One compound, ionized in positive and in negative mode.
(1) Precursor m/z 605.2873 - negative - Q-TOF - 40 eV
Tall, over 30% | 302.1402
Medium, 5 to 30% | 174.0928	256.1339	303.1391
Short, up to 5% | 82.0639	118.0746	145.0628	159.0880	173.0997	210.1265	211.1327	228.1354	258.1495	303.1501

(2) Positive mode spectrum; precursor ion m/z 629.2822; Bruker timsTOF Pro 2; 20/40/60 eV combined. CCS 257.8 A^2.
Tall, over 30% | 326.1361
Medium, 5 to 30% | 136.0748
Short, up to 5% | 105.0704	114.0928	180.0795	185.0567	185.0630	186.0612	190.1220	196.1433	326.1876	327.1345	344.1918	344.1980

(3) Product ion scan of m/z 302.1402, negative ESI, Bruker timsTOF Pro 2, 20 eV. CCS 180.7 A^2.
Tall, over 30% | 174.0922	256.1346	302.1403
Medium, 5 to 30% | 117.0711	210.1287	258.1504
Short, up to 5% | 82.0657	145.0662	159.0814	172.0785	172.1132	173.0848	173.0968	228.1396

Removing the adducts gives 303.1473 from 605.2873 as [2M-H]-; 303.1465 from 629.2822 as [2M+Na]+; 303.1475 from 302.1402 as [M-H]-.
FORMULA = C17H21NO4
FRAGMENTS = from the [2M+Na]+ precursor, 326.1361 C17H21NNaO4+; 180.0795 C11H11NNa+; 136.0748 C8H10NO+
SMILES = O1CCC(N(CC(=O)O)C(=O)c2ccc3c(c2)CCC3)CC1
